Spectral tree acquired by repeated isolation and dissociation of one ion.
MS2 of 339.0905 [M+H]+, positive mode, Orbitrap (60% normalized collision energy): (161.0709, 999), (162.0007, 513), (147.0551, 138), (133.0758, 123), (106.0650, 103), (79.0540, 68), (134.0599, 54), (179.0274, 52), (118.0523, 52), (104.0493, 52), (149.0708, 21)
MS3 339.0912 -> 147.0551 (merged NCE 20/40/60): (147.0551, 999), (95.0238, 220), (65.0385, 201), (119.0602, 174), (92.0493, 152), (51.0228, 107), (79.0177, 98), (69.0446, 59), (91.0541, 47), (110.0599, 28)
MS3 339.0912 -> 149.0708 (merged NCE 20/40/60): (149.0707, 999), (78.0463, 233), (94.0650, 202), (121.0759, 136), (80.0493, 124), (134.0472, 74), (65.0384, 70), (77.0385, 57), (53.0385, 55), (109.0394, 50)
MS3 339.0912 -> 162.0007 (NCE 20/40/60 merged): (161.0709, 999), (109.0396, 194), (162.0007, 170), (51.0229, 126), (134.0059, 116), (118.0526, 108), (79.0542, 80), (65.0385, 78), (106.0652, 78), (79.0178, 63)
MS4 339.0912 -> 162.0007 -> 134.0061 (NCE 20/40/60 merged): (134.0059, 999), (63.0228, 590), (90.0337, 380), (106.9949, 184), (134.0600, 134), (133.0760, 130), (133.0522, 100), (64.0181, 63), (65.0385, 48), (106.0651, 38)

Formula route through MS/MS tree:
C17H15N4O2S+ -(C9H8N2OS)-> C8H7N2O+
C17H15N4O2S+ -(C9H6N2OS)-> C8H9N2O+
C17H15N4O2S+ -(C9H11N3O)-> C8H4NOS+ -(CO)-> C7H4NS+
FORMULA	C17H14N4O2S
SMILES	Cn1nccc1-c1ccc(CNC(=O)c2ccc3ncsc3c2)o1
